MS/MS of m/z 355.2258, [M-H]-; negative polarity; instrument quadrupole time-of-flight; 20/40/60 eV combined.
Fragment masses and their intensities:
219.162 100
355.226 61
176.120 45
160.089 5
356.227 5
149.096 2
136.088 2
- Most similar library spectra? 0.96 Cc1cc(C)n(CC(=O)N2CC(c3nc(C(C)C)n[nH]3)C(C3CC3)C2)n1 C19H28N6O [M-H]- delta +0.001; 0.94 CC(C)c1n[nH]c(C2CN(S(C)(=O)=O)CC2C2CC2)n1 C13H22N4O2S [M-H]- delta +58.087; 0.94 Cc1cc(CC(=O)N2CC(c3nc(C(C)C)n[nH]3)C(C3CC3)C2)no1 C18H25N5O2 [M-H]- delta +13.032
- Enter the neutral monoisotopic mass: 356.2325
- Deduce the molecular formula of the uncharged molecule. C19H28N6O
- SMILES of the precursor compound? COc1ncc(CN2CC(c3nc(C(C)C)n[nH]3)C(C3CC3)C2)c(C)n1
